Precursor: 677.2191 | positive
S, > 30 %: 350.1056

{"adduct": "[2M+Na]+", "neutral_mass": "327.1154", "formula": "C16H17N5OS", "instrument": "Bruker timsTOF Pro 2", "collision_energy": "40 eV", "ccs": "262.0"}
